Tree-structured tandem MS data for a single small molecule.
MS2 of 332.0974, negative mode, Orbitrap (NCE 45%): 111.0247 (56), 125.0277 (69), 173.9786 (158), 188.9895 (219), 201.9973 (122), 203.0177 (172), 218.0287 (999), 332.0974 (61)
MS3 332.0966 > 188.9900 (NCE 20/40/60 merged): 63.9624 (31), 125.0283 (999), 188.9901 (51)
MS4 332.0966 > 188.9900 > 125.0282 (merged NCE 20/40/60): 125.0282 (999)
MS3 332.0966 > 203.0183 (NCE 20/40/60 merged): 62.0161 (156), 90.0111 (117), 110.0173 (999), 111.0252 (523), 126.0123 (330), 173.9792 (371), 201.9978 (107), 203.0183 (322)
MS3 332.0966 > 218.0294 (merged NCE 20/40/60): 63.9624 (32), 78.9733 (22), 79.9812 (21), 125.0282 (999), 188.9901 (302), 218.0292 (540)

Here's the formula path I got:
C14H19FNO5S- -(C8H15O2)-> C6H4FNO3S-
C14H19FNO5S- -(C6H11NO2)-> C8H8FO3S-
C14H19FNO5S- -(C6H10O2)-> C8H9FNO3S-
adduct: [M-H]-
formula: C14H20FNO5S
smiles: CCOc1ccc(S(=O)(=O)NCC2(O)CCOCC2)cc1F
